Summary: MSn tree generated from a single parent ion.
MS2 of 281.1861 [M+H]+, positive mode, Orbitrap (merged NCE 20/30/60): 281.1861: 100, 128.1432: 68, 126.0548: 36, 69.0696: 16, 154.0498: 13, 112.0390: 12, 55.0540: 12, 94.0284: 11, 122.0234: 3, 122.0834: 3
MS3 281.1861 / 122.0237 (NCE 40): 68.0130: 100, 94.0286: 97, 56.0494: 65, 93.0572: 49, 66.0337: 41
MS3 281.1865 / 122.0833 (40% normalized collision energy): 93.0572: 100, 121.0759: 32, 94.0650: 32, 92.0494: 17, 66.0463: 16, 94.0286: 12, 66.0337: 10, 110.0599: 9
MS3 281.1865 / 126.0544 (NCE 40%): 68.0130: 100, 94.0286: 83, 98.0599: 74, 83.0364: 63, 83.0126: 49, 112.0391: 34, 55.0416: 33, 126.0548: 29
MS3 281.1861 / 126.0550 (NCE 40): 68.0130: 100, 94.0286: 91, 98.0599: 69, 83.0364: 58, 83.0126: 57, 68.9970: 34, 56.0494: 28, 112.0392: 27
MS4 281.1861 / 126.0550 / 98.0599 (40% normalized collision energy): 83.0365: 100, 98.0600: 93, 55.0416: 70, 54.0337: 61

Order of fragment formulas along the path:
C15H25N2O3+, minus C9H21NO gives C6H4NO2+
C15H25N2O3+, minus C8H15O3 gives C7H10N2+
C15H25N2O3+, minus C9H17NO gives C6H8NO2+, minus CO gives C5H8NO+
formula: C15H24N2O3
smiles: CCC1CCCN(C(=O)CCc2cc(OC)no2)CC1
name: 1-(4-ethylazepan-1-yl)-3-(3-methoxy-1,2-oxazol-5-yl)propan-1-one
